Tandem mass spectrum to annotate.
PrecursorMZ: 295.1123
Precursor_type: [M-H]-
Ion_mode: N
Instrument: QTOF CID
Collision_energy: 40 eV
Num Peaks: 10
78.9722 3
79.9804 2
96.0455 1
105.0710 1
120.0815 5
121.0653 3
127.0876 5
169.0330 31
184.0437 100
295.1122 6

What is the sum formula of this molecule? C14H20N2O3S. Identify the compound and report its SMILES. CCc1ccccc1S(=O)(=O)NC1CCNC(=O)CC1.
